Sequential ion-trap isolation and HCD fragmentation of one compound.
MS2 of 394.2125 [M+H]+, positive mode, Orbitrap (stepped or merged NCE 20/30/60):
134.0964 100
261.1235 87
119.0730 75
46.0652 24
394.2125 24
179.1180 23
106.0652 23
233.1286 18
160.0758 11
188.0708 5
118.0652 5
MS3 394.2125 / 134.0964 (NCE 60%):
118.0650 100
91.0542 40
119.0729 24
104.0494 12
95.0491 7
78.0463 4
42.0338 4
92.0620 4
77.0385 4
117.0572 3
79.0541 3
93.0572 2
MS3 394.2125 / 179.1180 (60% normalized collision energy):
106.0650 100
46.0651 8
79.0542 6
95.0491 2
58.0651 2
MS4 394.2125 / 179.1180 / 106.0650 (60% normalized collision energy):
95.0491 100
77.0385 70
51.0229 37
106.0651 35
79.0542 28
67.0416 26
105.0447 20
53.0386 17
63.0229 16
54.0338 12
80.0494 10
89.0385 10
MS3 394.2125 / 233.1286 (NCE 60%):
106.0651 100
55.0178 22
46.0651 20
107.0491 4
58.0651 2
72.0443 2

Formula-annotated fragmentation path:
C23H28N3O3+, minus C14H16N2O3 gives C9H12N+
C23H28N3O3+, minus C13H13NO2 gives C10H15N2O+, minus C3H7NO gives C7H8N+
C23H28N3O3+, minus C10H11NO gives C13H17N2O2+
1. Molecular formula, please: C23H27N3O3
2. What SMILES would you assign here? CCc1ccccc1N1CC(C(=O)Nc2ccc(CC(=O)N(C)C)cc2)CC1=O
